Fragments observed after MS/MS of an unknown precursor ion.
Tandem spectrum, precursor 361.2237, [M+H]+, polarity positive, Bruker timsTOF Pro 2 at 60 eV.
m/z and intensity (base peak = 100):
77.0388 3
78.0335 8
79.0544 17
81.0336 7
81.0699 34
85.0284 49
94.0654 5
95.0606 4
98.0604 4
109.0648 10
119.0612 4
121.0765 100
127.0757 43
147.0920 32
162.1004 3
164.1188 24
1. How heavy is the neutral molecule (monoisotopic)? 360.2161
2. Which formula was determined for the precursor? C19H29N4O3+
3. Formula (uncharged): C19H28N4O3
4. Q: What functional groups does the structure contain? amide; aniline nitrogen; pyridine; piperazine
5. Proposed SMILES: c1cccnc1N1CCN(C(=O)CCNC(=O)CCC2CCCO2)CC1
6. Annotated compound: N-{3-oxo-3-[4-(pyridin-2-yl)piperazin-1-yl]propyl}-3-(oxolan-2-yl)propanamide
